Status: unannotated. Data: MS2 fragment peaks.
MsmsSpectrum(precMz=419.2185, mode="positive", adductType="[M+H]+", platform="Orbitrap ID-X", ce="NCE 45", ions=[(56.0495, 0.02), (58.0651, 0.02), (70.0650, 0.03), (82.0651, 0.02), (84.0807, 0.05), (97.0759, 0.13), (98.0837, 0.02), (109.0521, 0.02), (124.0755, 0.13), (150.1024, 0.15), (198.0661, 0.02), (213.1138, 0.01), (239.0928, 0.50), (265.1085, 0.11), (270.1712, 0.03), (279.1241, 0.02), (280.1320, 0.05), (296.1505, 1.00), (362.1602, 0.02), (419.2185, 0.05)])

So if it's [M+H]+, the molecule itself is 419.2185 - 1.0073 = 418.2112 Da.
Exam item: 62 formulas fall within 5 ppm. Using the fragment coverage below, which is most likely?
C18H27ClN10 +0.8 ppm, 94%
C23H26N6O2 -1.2 ppm, 100%
C14H28FN10O2P -1.5 ppm, 98%
Fragment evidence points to C23H26N6O2; deviation -1.2 ppm, 14 rings plus double bonds.
Annotated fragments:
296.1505 C16H18N5O+, loss of C7H9NO
270.1712 C15H20N5+, loss of C8H7NO2
265.1085 C15H13N4O+, loss of C8H14N2O
239.0928 C13H11N4O+, loss of C10H16N2O
150.1024 C8H12N3+, loss of C15H15N3O2
124.0755 C7H10NO+, loss of C16H17N5O
97.0759 C5H9N2+, loss of C18H18N4O2
84.0807 C5H10N+, loss of C18H17N5O2
Result: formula C23H26N6O2, SMILES COc1ccccc1NC(=O)Nc1cccc(-c2ccc(N3CCN(C)CC3)nn2)c1
